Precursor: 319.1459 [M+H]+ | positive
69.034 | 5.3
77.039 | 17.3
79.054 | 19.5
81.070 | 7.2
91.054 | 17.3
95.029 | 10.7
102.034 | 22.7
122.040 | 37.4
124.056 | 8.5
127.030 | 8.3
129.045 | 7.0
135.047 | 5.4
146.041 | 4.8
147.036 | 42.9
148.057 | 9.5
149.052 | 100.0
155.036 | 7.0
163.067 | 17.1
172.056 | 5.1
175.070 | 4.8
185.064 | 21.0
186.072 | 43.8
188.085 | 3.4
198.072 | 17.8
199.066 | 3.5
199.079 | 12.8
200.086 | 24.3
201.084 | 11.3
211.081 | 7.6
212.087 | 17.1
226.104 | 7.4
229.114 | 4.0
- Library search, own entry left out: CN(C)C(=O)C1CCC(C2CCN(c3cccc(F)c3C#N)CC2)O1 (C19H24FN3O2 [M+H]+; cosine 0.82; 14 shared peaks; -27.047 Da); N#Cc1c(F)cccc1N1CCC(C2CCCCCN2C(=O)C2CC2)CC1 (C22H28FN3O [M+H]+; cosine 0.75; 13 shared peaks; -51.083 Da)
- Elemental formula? C17H19FN2O3
- Parent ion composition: C17H20FN2O3+
- Characteristic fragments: 77.039 = phenyl
- Elucidated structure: N#Cc1c(F)cccc1N1CCC(C2CCC(C(=O)O)O2)CC1
- What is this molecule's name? (2R,5S)-5-[1-(2-cyano-3-fluorophenyl)piperidin-4-yl]oxolane-2-carboxylic acid
- MS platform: Bruker timsTOF Pro 2
- CE: 60 eV
- CCS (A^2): 163.6
